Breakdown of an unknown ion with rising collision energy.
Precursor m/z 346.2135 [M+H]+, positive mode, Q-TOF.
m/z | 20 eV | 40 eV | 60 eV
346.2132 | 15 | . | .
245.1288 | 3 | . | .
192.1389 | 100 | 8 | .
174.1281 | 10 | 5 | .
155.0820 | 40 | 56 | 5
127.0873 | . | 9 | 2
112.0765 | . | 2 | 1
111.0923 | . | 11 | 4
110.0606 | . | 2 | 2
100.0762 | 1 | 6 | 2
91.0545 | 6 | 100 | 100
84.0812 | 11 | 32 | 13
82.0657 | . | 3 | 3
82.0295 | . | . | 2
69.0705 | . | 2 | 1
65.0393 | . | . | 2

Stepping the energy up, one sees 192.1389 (C12H18NO+) lose its lead to 91.0545 (C7H7+).
FRAGMENTS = 192.1389 C12H18NO+, 155.0820 C7H11N2O2+, 111.0923 C6H11N2+, 91.0545 C7H7+, 84.0812 C5H10N+
FORMULA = C19H27N3O3
SMILES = O=C1NCCCCC1NC(=O)N1CCC(OCc2ccccc2)CC1
